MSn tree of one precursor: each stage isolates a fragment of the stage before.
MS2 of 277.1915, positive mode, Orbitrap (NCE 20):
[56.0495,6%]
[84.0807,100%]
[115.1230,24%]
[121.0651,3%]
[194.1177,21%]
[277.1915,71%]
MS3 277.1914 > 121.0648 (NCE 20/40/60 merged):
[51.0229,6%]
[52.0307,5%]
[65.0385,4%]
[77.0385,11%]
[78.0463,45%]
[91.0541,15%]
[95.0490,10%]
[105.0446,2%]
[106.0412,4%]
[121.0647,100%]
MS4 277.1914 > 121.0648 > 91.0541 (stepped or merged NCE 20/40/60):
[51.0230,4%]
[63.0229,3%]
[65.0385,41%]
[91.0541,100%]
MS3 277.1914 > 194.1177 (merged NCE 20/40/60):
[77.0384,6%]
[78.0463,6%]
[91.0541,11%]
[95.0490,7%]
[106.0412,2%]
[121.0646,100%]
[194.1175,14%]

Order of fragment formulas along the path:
C16H25N2O2+ -(C8H16N2O)-> C8H9O+ -(CH2O)-> C7H7+
C16H25N2O2+ -(C5H9N)-> C11H16NO2+
1. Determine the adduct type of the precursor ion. [M+H]+
2. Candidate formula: C16H24N2O2
3. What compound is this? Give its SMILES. c1cc(OC)ccc1CCC(=O)N(C)C1CCNCC1
4. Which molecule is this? 3-(4-methoxyphenyl)-N-methyl-N-(piperidin-4-yl)propanamide
